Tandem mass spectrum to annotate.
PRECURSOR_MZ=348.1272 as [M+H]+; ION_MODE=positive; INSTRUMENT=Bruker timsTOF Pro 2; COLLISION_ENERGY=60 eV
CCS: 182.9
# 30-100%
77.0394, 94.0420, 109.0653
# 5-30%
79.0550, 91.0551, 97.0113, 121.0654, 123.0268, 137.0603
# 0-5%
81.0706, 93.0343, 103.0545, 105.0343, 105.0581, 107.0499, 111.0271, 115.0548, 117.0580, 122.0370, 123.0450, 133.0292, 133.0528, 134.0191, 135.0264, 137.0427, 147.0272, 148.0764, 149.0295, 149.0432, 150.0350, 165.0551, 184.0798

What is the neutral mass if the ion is [M+H]+? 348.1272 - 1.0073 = 347.1199 Da.
Mass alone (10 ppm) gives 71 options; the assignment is C18H21NO4S, error +2.3 ppm, RDBE 9.
Sub-formulas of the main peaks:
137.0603 C8H9O2+, loss of C10H13NO2S
123.0268 C7H7S+, loss of C11H15NO4
121.0654 C8H9O+, loss of C10H13NO3S
109.0653 C7H9O+, loss of C11H13NO3S
97.0113 C5H5S+, loss of C13H17NO4
94.0420 C6H6O+, loss of C12H16NO3S
91.0551 C7H7+, loss of C11H15NO4S; benzyl/tropylium
79.0550 C6H7+, loss of C12H15NO4S
77.0394 C6H5+, loss of C12H17NO4S; phenyl
These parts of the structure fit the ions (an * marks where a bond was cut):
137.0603 *c1cccc(C(*)C(=O)O)c1
121.0654 *C(*)c1cccc(OC)c1
109.0653 *c1cccc(OC)c1
97.0113 *C(*)c1ccsc1
Taken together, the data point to COc1cccc(C(C(=O)O)N2CC(CO)C(c3ccsc3)C2)c1 (C18H21NO4S).
